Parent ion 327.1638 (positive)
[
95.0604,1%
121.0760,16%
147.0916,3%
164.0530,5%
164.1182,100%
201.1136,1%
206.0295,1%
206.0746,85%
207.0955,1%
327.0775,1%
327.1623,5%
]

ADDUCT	[M+H]+
NEUTRAL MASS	326.1565
FORMULA	C18H22N4S
GROUPS	aniline nitrogen, benzene ring, pyridine, piperazine
SMILES	Cc1ccc(NC(=S)N2CCN(c3ccccn3)CC2)c(C)c1
INSTRUMENT	Orbitrap ID-X
COLLISION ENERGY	20% (normalized)
